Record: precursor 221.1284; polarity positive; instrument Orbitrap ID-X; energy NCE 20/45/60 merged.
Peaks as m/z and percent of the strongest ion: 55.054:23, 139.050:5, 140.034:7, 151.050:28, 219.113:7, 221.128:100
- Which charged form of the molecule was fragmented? [M+H]+
- Which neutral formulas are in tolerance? C12H16N2O2 (-0.2 ppm), C7H17ClN6 (+3.6 ppm)
- What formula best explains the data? C12H16N2O2
- Elemental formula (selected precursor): C12H17N2O2+
- Translate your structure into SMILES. CC1CCCN(c2cc(C(=O)O)ccn2)C1
